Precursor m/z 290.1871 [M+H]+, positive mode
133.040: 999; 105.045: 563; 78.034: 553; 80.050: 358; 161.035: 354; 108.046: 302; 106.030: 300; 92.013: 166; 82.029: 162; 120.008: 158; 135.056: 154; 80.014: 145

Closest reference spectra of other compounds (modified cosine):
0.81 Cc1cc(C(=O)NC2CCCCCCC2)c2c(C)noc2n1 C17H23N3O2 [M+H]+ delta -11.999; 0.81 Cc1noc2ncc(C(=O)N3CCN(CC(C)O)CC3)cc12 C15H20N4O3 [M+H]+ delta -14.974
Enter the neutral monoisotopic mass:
289.1790
Formula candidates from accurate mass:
C16H23N3O2 (+2.8 ppm), C15H28ClNO2 (-3.6 ppm), C11H23F4N3O (+7.3 ppm); 10 CHNOPSFCl formulas within 10 ppm
Write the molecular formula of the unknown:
C16H23N3O2
Determine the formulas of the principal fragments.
161.035 C8H5N2O2+; 135.056 C7H7N2O+; 133.040 C7H5N2O+; 105.045 C6H5N2+; 82.029 C4H4NO+
functional_groups:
amide, pyridine
Structural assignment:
c1(C(=O)N(CC)CC(CC)CC)cnc2onc(C)c2c1
Instrument:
Bruker timsTOF Pro 2
CE:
60 eV
CCS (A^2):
173.3
